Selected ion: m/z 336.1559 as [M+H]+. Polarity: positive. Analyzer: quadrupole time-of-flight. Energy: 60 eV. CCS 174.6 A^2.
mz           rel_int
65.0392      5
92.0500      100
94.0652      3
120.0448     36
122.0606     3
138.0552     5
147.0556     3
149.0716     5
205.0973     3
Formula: C16H21N3O5
Smiles: CC(=O)N(CC(=O)O)CC1CN(C(=O)c2cncc(C)c2)CCO1
